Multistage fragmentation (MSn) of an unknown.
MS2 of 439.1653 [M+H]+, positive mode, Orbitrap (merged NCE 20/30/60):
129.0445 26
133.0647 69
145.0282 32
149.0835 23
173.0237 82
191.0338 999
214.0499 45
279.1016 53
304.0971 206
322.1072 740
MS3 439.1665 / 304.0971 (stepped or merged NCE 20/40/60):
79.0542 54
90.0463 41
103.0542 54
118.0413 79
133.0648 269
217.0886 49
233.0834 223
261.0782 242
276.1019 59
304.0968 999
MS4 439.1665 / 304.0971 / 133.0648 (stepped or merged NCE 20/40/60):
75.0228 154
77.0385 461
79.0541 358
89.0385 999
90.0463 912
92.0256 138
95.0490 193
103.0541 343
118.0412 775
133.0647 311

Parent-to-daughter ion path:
C27H23N2O4+, minus C8H9NO gives C19H14NO3+, minus C10H5NO2 gives C9H9O+
Molecular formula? C27H22N2O4
Enter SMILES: COc1ccc(C(CNC(=O)c2cc3ccccc3oc2=O)c2c[nH]c3ccccc23)cc1
